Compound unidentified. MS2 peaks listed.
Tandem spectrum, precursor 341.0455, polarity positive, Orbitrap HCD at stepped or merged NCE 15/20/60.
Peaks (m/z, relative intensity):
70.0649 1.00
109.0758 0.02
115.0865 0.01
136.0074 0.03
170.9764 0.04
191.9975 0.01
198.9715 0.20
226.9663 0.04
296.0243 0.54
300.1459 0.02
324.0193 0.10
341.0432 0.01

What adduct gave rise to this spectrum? [M+H]+
Empirical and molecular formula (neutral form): C15H14Cl2N2O3
Candidate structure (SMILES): Clc1c(Cl)ccc2c(CC(=O)N3CCCC3C(N)=O)coc12
Which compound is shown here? (2S)-1-[2-(6,7-dichloro-1-benzofuran-3-yl)acetyl]pyrrolidine-2-carboxamide
